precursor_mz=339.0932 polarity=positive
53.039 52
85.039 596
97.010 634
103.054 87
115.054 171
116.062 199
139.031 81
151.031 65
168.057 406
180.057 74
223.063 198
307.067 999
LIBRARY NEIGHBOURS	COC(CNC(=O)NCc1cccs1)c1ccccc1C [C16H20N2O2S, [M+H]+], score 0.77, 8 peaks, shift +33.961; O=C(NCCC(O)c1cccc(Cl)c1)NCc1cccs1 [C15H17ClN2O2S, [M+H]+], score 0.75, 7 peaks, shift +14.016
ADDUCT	[M+H]+
CANDIDATE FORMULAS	C16H19ClN2O2S (+1.0 ppm), C12H18O11 (+3.0 ppm), C8H17F3N4O5S (-3.7 ppm), C12H17F2N2O5P (+4.8 ppm); 54 CHNOPSFCl formulas within 5 ppm
FORMULA	C16H19ClN2O2S
PRECURSOR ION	C16H20ClN2O2S+
FRAGMENTS	307.067 C15H16ClN2OS+, 97.010 C5H5S+, 85.039 C3H5N2O+
RDBE	8
GROUPS	methoxy; urea; benzene ring; thiophene; aryl chloride
SMILES	COC(C)(CNC(=O)NCc1cccs1)c1cccc(Cl)c1
INSTRUMENT	Orbitrap ID-X, MSn scans merged into one pseudo-MS2
COLLISION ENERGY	merged NCE 15/20/40/60
